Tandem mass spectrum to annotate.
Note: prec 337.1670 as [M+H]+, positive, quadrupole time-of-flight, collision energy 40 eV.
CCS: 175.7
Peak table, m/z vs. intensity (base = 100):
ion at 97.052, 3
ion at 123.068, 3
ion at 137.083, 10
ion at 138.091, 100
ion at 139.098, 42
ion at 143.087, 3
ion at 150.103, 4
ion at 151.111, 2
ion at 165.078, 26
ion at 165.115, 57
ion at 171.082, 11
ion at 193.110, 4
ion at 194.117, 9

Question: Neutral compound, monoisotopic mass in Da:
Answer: 336.1586
Question: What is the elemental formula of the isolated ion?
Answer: C19H21N4O2+
Question: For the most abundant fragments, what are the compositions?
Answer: 193.110 C9H13N4O+, 171.082 C12H11O+, 165.115 C8H13N4+, 165.078 C7H9N4O+, 139.098 C6H11N4+, 137.083 C6H9N4+
Question: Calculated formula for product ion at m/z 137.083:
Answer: C6H9N4+
Question: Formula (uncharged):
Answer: C19H20N4O2
Question: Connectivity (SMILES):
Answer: CC(Oc1cccc2ccccc12)C(=O)Nc1nnc2n1CCCC2
